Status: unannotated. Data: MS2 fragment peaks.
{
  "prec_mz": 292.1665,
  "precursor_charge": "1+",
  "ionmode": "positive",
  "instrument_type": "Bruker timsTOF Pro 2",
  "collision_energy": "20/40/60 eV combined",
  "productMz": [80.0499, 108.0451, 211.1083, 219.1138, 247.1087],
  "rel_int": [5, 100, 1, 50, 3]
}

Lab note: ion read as [M+H]+, so M = 292.1665 - 1.0073 = 291.1592 Da.
Mass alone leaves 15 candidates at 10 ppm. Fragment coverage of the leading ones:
C8H21N9OS +0.8 ppm, 100%
C15H21N3O3 +3.2 ppm, 100%
C9H22N7O2P +6.7 ppm, 100%
Parsimony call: C15H21N3O3 (+3.2 ppm, RDBE 7) beats C8H21N9OS, which covers the fragments equally but needs more heteroatom kinds.
Subformula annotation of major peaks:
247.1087 C13H15N2O3+, loss of dimethylamine or ethylamine (C2H7N)
219.1138 C12H15N2O2+, loss of C3H7NO
108.0451 C6H6NO+, loss of C9H16N2O2
80.0499 C5H6N+, loss of C10H16N2O3
For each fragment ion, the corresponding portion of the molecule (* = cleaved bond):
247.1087 *C(=O)C1CC2OCCC2N1C(=O)c1cccn1C
219.1138 *C1CC2OCCC2N1C(=O)c1cccn1C
108.0451 *C(=O)c1cccn1C
80.0499 *c1cccn1C
The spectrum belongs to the C15H21N3O3 compound CN(C)C(=O)C1CC2OCCC2N1C(=O)c1cccn1C.
